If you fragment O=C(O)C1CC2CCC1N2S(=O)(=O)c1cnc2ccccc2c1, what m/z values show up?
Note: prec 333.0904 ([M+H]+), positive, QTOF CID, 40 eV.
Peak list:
strong (>30%): 128.0500 129.0575
medium (5-30%): 95.0732 123.0683 176.0172 192.0118 209.0382 259.0540 333.0905
weak (<5%): 68.0503 194.0278 235.0175
Collision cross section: 171.7
